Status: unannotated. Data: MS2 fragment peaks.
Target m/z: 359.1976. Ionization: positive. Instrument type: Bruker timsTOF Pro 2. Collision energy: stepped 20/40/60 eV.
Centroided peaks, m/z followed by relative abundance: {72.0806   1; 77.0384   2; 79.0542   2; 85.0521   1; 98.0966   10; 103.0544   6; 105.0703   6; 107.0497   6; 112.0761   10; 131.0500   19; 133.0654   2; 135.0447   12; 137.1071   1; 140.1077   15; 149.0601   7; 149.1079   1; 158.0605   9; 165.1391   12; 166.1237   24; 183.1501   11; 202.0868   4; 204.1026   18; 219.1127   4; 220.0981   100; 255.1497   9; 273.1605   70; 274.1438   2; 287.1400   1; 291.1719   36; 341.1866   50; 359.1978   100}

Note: [M+H]+ assumed; M = 359.1976 - 1.0073 = 358.1903 Da.
Filtering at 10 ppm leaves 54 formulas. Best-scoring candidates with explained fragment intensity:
C20H26N2O4 +3.0 ppm, 100%
C14H27N6O3P +5.9 ppm, 97%
C13H23FN8O3 +7.3 ppm, 97%
Chosen: C20H26N2O4. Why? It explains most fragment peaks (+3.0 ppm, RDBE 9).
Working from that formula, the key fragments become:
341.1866 C20H25N2O3+, loss of water (H2O)
291.1719 C16H23N2O3+, loss of C4H4O
273.1605 C16H21N2O2+, loss of C4H6O2
220.0981 C12H14NO3+, loss of C8H13NO
166.1237 C10H16NO+, loss of C10H11NO3
Correct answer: CC1(C)CN(C(=O)C2CC2)CCN1C(=O)CCc1ccc(C(=O)O)cc1 with formula C20H26N2O4
